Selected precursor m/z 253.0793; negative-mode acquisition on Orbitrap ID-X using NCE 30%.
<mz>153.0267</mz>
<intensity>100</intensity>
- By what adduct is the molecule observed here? [M-H]-
- Formula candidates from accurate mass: C12H12F2N2O2 (-0.4 ppm), C7H13ClF2N6 (+2.9 ppm), C9H19ClN2O2S (+3.9 ppm); 11 CHNOPSFCl formulas within 5 ppm
- Provide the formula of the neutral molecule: C12H12F2N2O2
- Composition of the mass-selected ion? C12H11F2N2O2-
- For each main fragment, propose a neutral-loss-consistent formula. 153.0267 C7H3F2N2-
- Enter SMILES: CC(C)C(C(=O)O)n1cnc2cc(F)c(F)cc21
- Which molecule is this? 2-(5,6-difluoro-1H-1,3-benzodiazol-1-yl)-3-methylbutanoic acid
